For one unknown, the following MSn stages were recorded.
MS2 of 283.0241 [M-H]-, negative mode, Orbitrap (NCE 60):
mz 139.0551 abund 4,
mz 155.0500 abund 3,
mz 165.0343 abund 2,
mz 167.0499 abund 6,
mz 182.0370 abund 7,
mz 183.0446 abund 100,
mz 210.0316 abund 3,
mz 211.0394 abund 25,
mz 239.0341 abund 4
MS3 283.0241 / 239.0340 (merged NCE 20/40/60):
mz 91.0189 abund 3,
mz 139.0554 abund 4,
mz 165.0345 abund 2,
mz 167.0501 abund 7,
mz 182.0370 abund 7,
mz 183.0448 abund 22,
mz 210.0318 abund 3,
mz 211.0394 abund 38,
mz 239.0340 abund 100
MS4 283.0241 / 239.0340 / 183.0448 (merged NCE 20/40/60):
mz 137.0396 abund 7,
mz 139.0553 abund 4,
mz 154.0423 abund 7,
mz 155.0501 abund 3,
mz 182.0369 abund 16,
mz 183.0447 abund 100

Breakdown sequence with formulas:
C15H7O6-, minus CO2 gives C14H7O4-, minus C2O2 gives C12H7O2-
Which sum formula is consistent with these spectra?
C15H8O6
Natural-product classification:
Polyketides > Polycyclic aromatic polyketides > Anthraquinones and anthrones
Compound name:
Rhein
SMILES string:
O=C(O)c1cc(O)c2c(c1)C(=O)c1cccc(O)c1C2=O
What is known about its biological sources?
Rheum palmatum, Rheum australe, Hemerocallis fulva, Cassia javanica and 43 more
